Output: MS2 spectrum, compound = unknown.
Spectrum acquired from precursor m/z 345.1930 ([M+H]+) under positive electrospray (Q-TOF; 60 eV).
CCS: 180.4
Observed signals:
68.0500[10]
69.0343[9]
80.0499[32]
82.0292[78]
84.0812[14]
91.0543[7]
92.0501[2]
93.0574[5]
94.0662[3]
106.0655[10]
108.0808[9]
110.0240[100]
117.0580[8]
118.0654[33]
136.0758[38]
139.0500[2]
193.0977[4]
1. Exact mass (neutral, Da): 344.1848
2. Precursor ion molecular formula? C18H25N4O3+
3. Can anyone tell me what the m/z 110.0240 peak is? C5H4NO2+
4. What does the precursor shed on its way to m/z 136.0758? C10H15N3O2
5. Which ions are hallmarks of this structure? 84.0812 = tetrahydropyridinium (piperidine type)
6. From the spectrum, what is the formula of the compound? C18H24N4O3
7. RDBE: 9
8. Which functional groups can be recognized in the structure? amide, piperidine
9. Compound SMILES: Cc1cc(C(=O)N2CCCC(NC(=O)CCCn3cccc3)C2)on1
